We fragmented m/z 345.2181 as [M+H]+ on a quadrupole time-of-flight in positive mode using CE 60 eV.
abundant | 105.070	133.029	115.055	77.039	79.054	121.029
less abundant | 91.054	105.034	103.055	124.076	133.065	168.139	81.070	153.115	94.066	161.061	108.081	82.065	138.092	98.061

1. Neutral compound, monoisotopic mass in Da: 344.2100
2. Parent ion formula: C20H29N2O3+
3. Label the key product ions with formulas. 133.029 C8H5O2+; 115.055 C9H7+; 105.070 C8H9+
4. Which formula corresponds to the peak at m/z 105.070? C8H9+
5. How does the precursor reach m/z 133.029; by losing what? C12H24N2O
6. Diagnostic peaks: 105.034 = benzoyl; 77.039 = phenyl
7. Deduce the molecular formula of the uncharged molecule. C20H28N2O3
8. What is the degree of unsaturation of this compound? 8
9. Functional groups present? amide, tertiary amine, benzene ring, morpholine
10. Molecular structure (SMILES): C=CCOc1ccccc1C(=O)NC1CC(N2CCOCC2)C1(C)C
